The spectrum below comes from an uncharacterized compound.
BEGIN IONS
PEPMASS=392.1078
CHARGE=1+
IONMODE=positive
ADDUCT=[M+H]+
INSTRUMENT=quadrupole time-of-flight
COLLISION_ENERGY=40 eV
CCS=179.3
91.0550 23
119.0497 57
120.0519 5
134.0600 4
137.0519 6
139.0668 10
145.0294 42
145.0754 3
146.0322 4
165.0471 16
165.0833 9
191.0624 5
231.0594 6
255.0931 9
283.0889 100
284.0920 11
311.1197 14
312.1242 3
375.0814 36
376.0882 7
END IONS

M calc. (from [M+H]+): 392.1078 - 1.0073 = 391.1005 Da
Elemental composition C18H18FN3O4S (+0.8 ppm, RDBE 11), picked from 152 formulas within 10 ppm.
Explaining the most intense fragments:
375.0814 C18H16FN2O4S+, loss of ammonia (H3N)
311.1197 C18H16FN2O2+, loss of H3NO2S
283.0889 C16H15N2OS+, loss of C2H4FNO3
255.0931 C15H12FN2O+, loss of C3H7NO3S
165.0833 C9H10FN2+, loss of C9H9NO4S
165.0471 C8H9N2S+, loss of C10H10FNO4
139.0668 C7H8FN2+, loss of C11H11NO4S
137.0519 C7H6FN2+, loss of C11H13NO4S
119.0497 C8H7O+, loss of C10H12FN3O3S
Observed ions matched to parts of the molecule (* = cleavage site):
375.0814 *C(=O)c1ccc(CC(=O)Nc2cc(N3CCCS3(=O)=O)ccc2F)cc1
The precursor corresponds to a C18H18FN3O4S species with structure N(C(=O)Cc1ccc(C(N)=O)cc1)c1cc(N2CCCS2(=O)=O)ccc1F.
